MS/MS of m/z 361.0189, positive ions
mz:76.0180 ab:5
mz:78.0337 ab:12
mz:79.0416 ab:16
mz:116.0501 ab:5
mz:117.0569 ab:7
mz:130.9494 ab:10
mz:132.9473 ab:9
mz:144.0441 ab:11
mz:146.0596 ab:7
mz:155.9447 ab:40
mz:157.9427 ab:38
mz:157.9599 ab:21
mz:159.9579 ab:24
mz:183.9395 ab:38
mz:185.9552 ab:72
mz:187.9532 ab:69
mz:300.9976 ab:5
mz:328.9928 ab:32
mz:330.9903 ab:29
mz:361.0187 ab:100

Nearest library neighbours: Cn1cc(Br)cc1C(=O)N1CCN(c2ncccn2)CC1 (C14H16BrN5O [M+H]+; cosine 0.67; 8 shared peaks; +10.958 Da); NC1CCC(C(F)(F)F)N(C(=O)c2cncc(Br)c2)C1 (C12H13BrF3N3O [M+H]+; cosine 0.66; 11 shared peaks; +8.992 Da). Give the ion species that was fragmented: [M+H]+. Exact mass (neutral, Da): 360.0110. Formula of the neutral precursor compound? C16H13BrN2O3. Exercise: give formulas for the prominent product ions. 328.9928 C15H10BrN2O2+, 185.9552 C6H5BrNO+, 183.9395 C6H3BrNO+, 157.9599 C5H5BrN+, 155.9447 C5H3BrN+. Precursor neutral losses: CH4O (methanol) to 328.9928. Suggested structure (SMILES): c1cc2c(cc1C(=O)OC)CCN2C(=O)c1cncc(Br)c1. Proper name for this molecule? methyl 1-(5-bromopyridine-3-carbonyl)-2,3-dihydro-1H-indole-5-carboxylate. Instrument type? Bruker timsTOF Pro 2. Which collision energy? stepped 20/40/60 eV. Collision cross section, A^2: 182.6.
